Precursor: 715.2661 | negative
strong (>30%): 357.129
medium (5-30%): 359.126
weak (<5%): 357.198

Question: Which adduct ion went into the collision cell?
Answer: [2M-H]-
Question: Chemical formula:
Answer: C19H22N2O3S
Question: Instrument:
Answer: Bruker timsTOF Pro 2
Question: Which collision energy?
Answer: 20 eV
Question: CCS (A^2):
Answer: 261.1
